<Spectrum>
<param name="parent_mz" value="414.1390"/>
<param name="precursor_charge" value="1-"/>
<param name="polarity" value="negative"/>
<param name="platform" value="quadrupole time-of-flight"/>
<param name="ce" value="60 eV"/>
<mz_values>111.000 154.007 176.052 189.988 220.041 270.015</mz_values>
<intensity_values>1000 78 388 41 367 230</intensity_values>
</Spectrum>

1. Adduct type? [M-H]-
2. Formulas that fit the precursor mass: C22H23ClFN3O2 (0.0 ppm), C10H25F4N7O2S2 (+3.7 ppm), C14H29N3O7S2 (+3.8 ppm), C16H30ClNO7S (+7.5 ppm); 149 CHNOPSFCl formulas within 10 ppm
3. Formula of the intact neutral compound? C22H23ClFN3O2
4. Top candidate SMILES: O=C(NC1CC1c1cccc(F)c1)N1CCCN(C(=O)c2ccc(Cl)cc2)CC1
5. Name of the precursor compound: 4-(4-chlorobenzoyl)-N-[(1R,2S)-2-(3-fluorophenyl)cyclopropyl]-1,4-diazepane-1-carboxamide
